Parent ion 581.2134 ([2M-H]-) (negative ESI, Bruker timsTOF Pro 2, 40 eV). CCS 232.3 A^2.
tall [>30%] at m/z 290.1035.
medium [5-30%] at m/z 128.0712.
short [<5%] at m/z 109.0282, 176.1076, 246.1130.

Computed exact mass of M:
291.1107
Which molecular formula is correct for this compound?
C15H17NO5
Peak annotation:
290.1035 C15H16NO5-, 128.0712 C6H10NO2-, 109.0282 C6H5O2-
How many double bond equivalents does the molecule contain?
8
What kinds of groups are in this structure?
carboxylic acid, amide, benzene ring
Which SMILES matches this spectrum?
CC(NC(=O)C1COc2ccccc2O1)(C(=O)O)C1CC1
